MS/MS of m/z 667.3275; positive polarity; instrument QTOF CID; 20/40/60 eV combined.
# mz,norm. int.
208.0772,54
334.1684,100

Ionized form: [2M+H]+
Which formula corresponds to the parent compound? C16H20FN5O2
Ring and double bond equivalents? 9
Chemical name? N-[(4,5-dimethyl-4H-1,2,4-triazol-3-yl)methyl]-3-fluoro-4-(morpholin-4-yl)benzamide
Resolved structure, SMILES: Cc1nnc(CNC(=O)c2ccc(N3CCOCC3)c(F)c2)n1C
